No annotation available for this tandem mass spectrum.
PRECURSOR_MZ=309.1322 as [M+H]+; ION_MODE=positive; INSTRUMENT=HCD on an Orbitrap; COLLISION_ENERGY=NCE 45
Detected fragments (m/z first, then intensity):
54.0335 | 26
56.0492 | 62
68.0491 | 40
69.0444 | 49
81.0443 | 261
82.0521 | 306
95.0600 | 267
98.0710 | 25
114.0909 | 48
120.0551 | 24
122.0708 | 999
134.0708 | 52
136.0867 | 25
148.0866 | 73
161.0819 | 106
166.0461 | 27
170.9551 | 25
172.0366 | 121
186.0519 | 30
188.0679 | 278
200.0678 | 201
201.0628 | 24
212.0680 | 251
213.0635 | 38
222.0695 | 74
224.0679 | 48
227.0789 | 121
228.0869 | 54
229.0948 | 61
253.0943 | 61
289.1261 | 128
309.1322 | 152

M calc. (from [M+H]+): 309.1322 - 1.0073 = 308.1249 Da
5 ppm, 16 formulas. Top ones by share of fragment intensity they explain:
C10H21N4O5P -0.1 ppm, 88%
C15H15F3N4 +0.1 ppm, 96%
C13H12N10 +0.9 ppm, 93%
C10H21FN6S2 -1.3 ppm, 90%
C9H17FN6O5 +1.6 ppm, 93%
Discriminating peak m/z 289.1261: C15H15F3N4 explains as C15H15F2N4+; C13H12N10 has no candidate.
Chosen: C15H15F3N4. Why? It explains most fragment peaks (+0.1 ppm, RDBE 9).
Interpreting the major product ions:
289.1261 C15H15F2N4+, loss of hydrogen fluoride (FH)
227.0789 C11H10F3N2+, loss of C4H6N2
212.0680 C11H9F3N+, loss of C4H7N3
200.0678 C10H9F3N+, loss of C5H7N3
188.0679 C9H9F3N+, loss of C6H7N3
172.0366 C8H5F3N+, loss of C7H11N3
122.0708 C6H8N3+, loss of C9H8F3N
82.0521 C4H6N2+, loss of C11H10F3N2
81.0443 C4H5N2+, loss of C11H11F3N2
Structural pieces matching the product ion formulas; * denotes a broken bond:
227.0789 *N1CCN(c2cccc(C(F)(F)F)c2)CC1
212.0680 *CCN(CC*)c1cccc(C(F)(F)F)c1
82.0521 *N1CCN(*)CC1
81.0443 *c1cnccn1
The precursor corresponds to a C15H15F3N4 species with structure FC(F)(F)c1cccc(N2CCN(c3cnccn3)CC2)c1.
